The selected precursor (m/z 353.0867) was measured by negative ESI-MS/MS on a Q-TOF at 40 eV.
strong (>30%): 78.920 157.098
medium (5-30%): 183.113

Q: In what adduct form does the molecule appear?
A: [M-H]-
Q: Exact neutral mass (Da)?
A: 354.0943
Q: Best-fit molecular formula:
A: C16H23BrN2O2
Q: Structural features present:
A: amide; benzene ring; aryl bromide
Q: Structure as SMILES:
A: CC(Cc1ccc(Br)cc1)NC(=O)CNC(=O)C(C)(C)C
